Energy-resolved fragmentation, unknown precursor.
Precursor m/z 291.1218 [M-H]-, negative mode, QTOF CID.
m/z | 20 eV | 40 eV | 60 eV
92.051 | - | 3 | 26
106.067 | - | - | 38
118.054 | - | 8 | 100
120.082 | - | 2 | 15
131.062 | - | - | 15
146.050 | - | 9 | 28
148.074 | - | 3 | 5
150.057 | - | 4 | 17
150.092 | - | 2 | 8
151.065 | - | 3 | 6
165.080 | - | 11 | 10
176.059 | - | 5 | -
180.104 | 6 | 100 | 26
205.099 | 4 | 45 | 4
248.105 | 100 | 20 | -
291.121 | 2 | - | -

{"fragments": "205.099 C11H13N2O2-, 180.104 C10H14NO2-, 150.057 C8H8NO2-, 120.082 C8H10N-, 106.067 C7H8N-, 92.051 C6H6N-", "formula": "C12H16N6O3", "smiles": "CCCc1c(C(=O)Nc2nnn[nH]2)[nH]c(C)c1C(=O)OC"}
